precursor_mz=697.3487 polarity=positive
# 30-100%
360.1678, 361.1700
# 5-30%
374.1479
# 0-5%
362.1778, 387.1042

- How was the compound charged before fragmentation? [2M+Na]+
- Formula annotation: C20H23N3O2
- Write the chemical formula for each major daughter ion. 360.1678 C20H23N3NaO2+
- Which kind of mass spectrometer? Bruker timsTOF Pro 2
- Which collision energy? 60 eV
- CCS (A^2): 257.6
